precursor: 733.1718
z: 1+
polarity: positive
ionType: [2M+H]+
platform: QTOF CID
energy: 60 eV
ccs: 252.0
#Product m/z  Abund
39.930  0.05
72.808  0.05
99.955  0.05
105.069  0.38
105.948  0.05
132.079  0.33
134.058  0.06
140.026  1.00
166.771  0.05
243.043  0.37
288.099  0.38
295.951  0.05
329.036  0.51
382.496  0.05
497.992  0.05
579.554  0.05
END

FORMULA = C17H19ClN2O3S
SMILES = Cc1ccc(CNC(=O)CN(c2ccc(Cl)cc2)S(C)(=O)=O)cc1
